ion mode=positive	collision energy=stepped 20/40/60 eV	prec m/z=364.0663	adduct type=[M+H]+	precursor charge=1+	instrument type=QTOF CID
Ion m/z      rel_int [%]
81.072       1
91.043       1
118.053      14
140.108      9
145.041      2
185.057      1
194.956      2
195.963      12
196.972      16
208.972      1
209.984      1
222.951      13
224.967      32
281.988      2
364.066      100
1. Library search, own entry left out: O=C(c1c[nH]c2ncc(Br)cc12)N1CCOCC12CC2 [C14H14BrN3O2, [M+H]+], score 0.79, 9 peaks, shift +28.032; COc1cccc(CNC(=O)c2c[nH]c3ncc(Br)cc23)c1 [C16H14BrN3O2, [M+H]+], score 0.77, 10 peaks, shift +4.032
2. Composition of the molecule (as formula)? C16H18BrN3O2
3. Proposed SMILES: c1nc2[nH]cc(C(=O)N3CCOCC34CCCC4)c2cc1Br
